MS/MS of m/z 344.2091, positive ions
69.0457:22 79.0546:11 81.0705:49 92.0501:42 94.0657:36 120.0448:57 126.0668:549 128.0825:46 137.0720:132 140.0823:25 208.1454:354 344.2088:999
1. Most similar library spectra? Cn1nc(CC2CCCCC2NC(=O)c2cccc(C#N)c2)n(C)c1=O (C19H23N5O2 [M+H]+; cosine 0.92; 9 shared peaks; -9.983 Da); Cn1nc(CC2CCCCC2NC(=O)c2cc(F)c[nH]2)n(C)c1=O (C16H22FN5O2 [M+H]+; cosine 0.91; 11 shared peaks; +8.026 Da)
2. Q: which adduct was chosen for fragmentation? [M+H]+
3. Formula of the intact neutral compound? C18H25N5O2
4. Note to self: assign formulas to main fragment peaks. 208.1454 C11H18N3O+; 137.0720 C7H9N2O+; 126.0668 C5H8N3O+
5. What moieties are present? amide; pyridine
6. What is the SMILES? Cc1cc(C(=O)NC2CCCCC2Cc2nn(C)c(=O)n2C)ccn1
7. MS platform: Bruker timsTOF Pro 2
8. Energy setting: stepped 20/40/60 eV
9. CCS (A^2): 178.1
